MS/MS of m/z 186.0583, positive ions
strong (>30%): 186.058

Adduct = [M+H]+
Formula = C8H11NO2S
Precursor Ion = C8H12NO2S+
Rdbe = 4
Instrument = Orbitrap ID-X
Collision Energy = NCE 20%
